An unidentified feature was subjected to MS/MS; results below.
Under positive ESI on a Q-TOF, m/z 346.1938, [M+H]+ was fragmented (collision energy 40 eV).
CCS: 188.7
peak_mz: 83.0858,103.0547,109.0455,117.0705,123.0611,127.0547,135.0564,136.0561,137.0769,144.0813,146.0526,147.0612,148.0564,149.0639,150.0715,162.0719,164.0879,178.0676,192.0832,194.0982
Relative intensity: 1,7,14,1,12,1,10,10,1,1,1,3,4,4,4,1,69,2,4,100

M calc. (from [M+H]+): 346.1938 - 1.0073 = 345.1865 Da
Mass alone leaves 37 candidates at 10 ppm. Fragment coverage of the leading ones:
C19H24FN3O2 +3.7 ppm, 100%
C24H24FN -8.0 ppm, 94%
C12H21F2N9O +8.1 ppm, 100%
C19H24FN3O2 and C12H21F2N9O explain the fragments about equally well. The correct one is C19H24FN3O2 (+3.7 ppm, RDBE 9).
Identify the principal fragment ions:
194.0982 C11H13FNO+, loss of C8H12N2O
164.0879 C10H11FN+, loss of C9H14N2O2
148.0564 C9H7FN+, loss of C10H18N2O2
136.0561 C8H7FN+, loss of C11H18N2O2
123.0611 C8H8F+, loss of C11H17N3O2
109.0455 C7H6F+, loss of C12H19N3O2; fluorobenzyl
103.0547 C8H7+, loss of C11H18FN3O2
Fragmentation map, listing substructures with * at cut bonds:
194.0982 *CN1CCOC(c2ccccc2F)C1
123.0611 *CC(*)c1ccccc1F
109.0455 *C(*)c1ccccc1F
The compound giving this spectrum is 4-[(5-cyclohexyl-1,2,4-oxadiazol-3-yl)methyl]-2-(2-fluorophenyl)morpholine, C19H24FN3O2, SMILES Fc1ccccc1C1CN(Cc2noc(C3CCCCC3)n2)CCO1.
